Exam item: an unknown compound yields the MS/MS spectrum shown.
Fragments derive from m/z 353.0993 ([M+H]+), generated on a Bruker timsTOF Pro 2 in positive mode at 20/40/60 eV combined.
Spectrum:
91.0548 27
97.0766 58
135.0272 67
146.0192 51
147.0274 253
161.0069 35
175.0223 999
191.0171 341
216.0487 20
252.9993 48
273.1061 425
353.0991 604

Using [M+H]+, the arithmetic 353.0993 - 1.0073 gives 352.0920 Da for M.
Mass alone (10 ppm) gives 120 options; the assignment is C16H20N2O3S2, error +1.4 ppm, RDBE 8.
Sub-formulas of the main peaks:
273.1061 C15H17N2OS+, loss of CH4O2S
252.9993 C11H9O3S2+, loss of C5H12N2
175.0223 C10H7OS+, loss of C6H14N2O2S
147.0274 C9H7S+, loss of C7H14N2O3S
146.0192 C9H6S+, loss of C7H15N2O3S
135.0272 C8H7S+, loss of C8H14N2O3S
97.0766 C5H9N2+, loss of C11H12O3S2
Formula C16H20N2O3S2 - structure CC1CNCCN1C(=O)c1sc2ccccc2c1CS(C)(=O)=O.
